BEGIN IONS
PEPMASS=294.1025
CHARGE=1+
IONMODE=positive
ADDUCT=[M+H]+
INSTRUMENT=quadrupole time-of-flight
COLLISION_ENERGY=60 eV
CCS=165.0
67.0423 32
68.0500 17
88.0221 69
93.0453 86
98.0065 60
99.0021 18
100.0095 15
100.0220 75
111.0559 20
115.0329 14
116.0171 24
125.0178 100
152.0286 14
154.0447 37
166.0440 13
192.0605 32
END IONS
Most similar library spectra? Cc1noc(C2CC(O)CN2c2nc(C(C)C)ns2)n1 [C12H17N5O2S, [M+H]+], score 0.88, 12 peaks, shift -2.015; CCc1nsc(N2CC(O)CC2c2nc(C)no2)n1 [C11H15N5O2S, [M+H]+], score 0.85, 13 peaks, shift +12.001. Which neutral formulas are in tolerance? C7H18F2N3O5P (0.0 ppm), C12H15N5O2S (+2.0 ppm), C7H10F3N9O (-2.8 ppm), C11H17ClFN3O3 (+3.3 ppm), C9H13F6N3O (-3.6 ppm); 34 CHNOPSFCl formulas within 10 ppm. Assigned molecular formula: C12H15N5O2S. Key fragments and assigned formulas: 154.0447 C6H8N3S+, 125.0178 C5H5N2S+, 93.0453 C5H5N2+. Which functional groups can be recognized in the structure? alcohol; pyrrolidine. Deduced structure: Cc1noc(C2CC(O)CN2c2nc(C3CC3)ns2)n1.
